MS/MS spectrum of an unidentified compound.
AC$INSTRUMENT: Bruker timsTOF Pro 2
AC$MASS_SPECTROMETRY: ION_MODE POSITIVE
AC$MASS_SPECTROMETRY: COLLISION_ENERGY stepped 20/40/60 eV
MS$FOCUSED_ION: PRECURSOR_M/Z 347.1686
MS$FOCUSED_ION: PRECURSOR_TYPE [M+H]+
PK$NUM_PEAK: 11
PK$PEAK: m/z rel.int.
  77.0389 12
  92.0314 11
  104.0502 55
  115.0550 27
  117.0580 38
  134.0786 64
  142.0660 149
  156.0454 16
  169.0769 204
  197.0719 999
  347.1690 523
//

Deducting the [M+H]+ adduct from the precursor gives 347.1686 - 1.0073 = 346.1613 Da.
Candidates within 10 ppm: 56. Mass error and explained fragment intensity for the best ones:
C13H18N10O2 -0.3 ppm, 100%
C18H20F2N4O +2.3 ppm, 100%
C8H18F4N10O +3.5 ppm, 96%
Same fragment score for C18H20F2N4O and C13H18N10O2; reported formula C18H20F2N4O (error +2.3 ppm, RDBE 10).
Observed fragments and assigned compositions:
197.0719 C12H9N2O+, loss of C6H12F2N2
142.0660 C7H9FNO+, loss of C11H12FN3
134.0786 C6H10F2N+, loss of C12H11N3O
Which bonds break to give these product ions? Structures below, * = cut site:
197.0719 *C(=O)c1cnc(-c2ccccc2)nc1C
134.0786 *C1CCN(CC(F)F)C1
Solution: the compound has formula C18H20F2N4O and SMILES Cc1nc(-c2ccccc2)ncc1C(=O)NC1CCN(CC(F)F)C1.
